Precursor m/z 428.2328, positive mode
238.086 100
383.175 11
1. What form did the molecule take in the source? [M+H]+
2. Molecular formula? C27H29N3O2
3. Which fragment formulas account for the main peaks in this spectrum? 383.175 C25H23N2O2+; 238.086 C15H12NO2+
4. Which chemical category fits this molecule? Benzenoids > Benzene and substituted derivatives > Anilides
5. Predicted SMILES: Cc1ccccc1C(=O)Nc1ccc(C(=O)N2CCCC(N(C)C)c3ccccc32)cc1
6. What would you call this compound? Mozavaptan
7. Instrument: Orbitrap ID-X
8. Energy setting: NCE 20%
